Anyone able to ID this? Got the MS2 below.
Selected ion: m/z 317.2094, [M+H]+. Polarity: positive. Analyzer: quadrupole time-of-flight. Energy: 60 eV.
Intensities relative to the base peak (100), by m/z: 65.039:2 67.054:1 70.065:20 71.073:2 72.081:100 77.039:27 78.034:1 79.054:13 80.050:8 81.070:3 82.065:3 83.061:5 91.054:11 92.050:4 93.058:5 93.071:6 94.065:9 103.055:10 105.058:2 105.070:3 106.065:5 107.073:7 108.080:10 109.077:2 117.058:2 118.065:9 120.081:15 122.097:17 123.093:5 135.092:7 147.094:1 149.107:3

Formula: C16H24N6O
Substructure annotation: tertiary amine
Q: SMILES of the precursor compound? CN(C)CCn1nnc2c1CC(c1nc(C3(C)CC3)no1)CC2
